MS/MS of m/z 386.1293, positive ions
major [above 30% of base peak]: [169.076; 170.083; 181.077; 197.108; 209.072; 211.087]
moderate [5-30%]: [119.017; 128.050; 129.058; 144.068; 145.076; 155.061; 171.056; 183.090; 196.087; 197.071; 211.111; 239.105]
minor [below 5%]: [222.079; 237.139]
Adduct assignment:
[M+H]+
Neutral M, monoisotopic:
385.1209
Formulas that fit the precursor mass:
C13H22F3N5OS2 (+0.6 ppm), C18H19N5O3S (+3.0 ppm), C10H20F5N5O3S (+3.4 ppm), C10H24ClF3N5O3P (-9.6 ppm); 122 CHNOPSFCl formulas within 10 ppm
Write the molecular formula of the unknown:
C18H19N5O3S
Can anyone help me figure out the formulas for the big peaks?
129.058 C9H7N+, 128.050 C9H6N+, 119.017 C4H7O2S+
Putative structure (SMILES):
Cc1c(C(=O)N(C)C2CCS(=O)(=O)C2)nnn1-c1cccc2cccnc12
MS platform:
Bruker timsTOF Pro 2
Which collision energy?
40 eV
CCS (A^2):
184.3
